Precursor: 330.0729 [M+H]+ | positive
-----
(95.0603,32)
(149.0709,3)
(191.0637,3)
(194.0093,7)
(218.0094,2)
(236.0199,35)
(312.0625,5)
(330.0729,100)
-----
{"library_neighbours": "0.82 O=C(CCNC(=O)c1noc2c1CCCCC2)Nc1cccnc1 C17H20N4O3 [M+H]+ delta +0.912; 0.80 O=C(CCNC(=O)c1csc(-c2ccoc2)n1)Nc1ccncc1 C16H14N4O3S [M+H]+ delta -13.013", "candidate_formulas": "C16H15N3OS2 (-0.1 ppm), C9H16ClF4NO5 (+0.9 ppm), C14H16ClNO6 (-3.0 ppm); 39 CHNOPSFCl formulas within 5 ppm", "formula": "C16H15N3OS2", "neutral_losses": "H2O (water) to 312.0625", "groups": "amide, pyridine, thiophene, thiazole", "smiles": "Cc1nc(-c2cccs2)c(CCC(=O)Nc2ccccn2)s1", "instrument": "Orbitrap ID-X", "collision_energy": "NCE 20"}
